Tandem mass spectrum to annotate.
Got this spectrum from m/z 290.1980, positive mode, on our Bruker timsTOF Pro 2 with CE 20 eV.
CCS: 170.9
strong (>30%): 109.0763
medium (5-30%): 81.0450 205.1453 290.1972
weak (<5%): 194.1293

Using [M+H]+, the arithmetic 290.1980 - 1.0073 gives 289.1907 Da for M.
Accurate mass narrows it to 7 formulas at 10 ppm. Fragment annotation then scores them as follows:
C15H23N5O +1.6 ppm, 100%
C12H24FN5O2 -2.4 ppm, 85%
C13H28N3O2P -4.1 ppm, 97%
Tied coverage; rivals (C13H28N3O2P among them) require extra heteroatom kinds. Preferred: C15H23N5O, +1.6 ppm, RDBE 7.
Going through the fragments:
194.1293 C10H16N3O+, loss of C5H8N2
109.0763 C6H9N2+, loss of C9H15N3O
81.0450 C4H5N2+, loss of C11H19N3O
Substructure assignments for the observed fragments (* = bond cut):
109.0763 *Cc1cnn(CC)c1
What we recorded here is (2R,3S)-2-(1,5-dimethyl-1H-pyrazol-4-yl)-N-[(1-ethyl-1H-pyrazol-4-yl)methyl]oxolan-3-amine, with formula C15H23N5O and SMILES CCn1cc(CNC2CCOC2c2cnn(C)c2C)cn1.
Caveat: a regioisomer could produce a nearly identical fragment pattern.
